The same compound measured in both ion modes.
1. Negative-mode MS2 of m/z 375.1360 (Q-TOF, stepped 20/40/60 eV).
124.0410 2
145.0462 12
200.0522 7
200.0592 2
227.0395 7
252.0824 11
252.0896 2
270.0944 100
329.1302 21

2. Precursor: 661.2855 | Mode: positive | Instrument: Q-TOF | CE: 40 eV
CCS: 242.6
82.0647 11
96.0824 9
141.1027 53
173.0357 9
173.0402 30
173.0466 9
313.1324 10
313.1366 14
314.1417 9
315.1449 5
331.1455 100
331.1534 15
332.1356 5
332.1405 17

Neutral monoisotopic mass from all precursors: 330.1378 from 375.1360 as [M+HCOO]-, 330.1391 from 661.2855 as [2M+H]+.
- Empirical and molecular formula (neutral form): C18H19FN2O3
- Annotate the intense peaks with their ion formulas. from the [2M+H]+ precursor, 331.1455 C18H20FN2O3+, 173.0402 C11H6FO+, 141.1027 C7H13N2O+, 96.0824 C6H10N+, 82.0647 C5H8N+
- In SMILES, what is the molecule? NC(=O)CC1(O)CCCN(C(=O)c2ccc(F)c3ccccc23)C1
